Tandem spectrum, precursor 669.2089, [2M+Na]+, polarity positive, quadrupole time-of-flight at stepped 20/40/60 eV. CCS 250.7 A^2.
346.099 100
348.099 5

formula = C18H17N3OS
